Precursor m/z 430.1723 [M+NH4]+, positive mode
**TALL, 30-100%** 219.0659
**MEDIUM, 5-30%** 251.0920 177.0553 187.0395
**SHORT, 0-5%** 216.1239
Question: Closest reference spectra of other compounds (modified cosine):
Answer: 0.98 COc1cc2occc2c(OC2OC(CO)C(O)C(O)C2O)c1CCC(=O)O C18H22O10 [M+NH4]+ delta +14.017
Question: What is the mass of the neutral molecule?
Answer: 412.1369
Question: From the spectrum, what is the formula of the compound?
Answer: C19H24O10
Question: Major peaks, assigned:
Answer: 251.0920 C13H15O5+, 219.0659 C12H11O4+, 187.0395 C11H7O3+, 177.0553 C10H9O3+
Question: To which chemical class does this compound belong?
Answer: Carbohydrates and carbohydrate conjugates
Question: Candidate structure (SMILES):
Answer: COC(=O)CCc1cc2ccoc2c(OC)c1OC1OC(CO)C(O)C(O)C1O
Question: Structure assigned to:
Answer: Cnidioside B methyl ester
Question: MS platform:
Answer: Orbitrap ID-X
Question: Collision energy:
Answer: NCE 20
